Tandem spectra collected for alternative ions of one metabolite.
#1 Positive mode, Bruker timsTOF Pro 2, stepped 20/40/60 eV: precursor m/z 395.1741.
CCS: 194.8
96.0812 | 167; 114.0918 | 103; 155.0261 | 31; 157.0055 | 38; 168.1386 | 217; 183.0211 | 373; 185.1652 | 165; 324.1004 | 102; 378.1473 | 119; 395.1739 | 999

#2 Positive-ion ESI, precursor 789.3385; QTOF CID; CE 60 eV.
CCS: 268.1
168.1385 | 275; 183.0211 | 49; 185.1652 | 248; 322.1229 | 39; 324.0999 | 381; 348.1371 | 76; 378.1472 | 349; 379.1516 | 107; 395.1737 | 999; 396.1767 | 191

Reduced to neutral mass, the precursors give 394.1668 from 395.1741 as [M+H]+, 394.1656 from 789.3385 as [2M+H]+.
Question: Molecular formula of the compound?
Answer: C20H27ClN2O4
Question: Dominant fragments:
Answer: from the [M+H]+ precursor, 378.1473 C20H25ClNO4+; 185.1652 C10H21N2O+; 183.0211 C9H8ClO2+; 168.1386 C10H18NO+; 96.0812 C6H10N+
Question: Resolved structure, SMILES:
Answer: NC1CCOC(C2CCN(C(=O)Cc3cc(Cl)c4c(c3)OCCO4)CC2)C1
Question: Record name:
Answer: 1-[4-(4-aminooxan-2-yl)piperidin-1-yl]-2-(8-chloro-2,3-dihydro-1,4-benzodioxin-6-yl)ethan-1-one
